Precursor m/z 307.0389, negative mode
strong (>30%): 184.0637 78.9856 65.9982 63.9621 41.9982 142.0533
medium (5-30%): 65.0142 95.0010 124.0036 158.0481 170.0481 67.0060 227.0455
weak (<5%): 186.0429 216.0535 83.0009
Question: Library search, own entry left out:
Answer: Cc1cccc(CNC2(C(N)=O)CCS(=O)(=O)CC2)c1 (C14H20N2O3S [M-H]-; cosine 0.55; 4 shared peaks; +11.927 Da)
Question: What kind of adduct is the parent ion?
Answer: [M-H]-
Question: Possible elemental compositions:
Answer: C13H12N2O5S (-1.7 ppm), C14H13O6P (+3.9 ppm), C13H15ClF2O2S (+4.0 ppm), C12H10FN4O3P (-4.2 ppm); 42 CHNOPSFCl formulas within 5 ppm
Question: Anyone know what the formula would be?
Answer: C13H12N2O5S
Question: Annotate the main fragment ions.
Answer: 227.0455 C12H7N2O3-, 186.0429 C10H6N2O2-, 184.0637 C11H8N2O-, 170.0481 C10H6N2O-, 142.0533 C9H6N2-, 78.9856 CH3O2S-, 63.9621 O2S-, 41.9982 CNO-
Question: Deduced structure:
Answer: COC(=O)c1c(S(C)(=O)=O)[nH]c(-c2ccccc2)nc1=O
Question: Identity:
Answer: methyl 4-(methylsulfonyl)-6-oxo-2-phenyl-1,6-dihydro-5-pyrimidinecarboxylate
Question: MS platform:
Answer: Orbitrap ID-X
Question: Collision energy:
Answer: 60% (normalized)
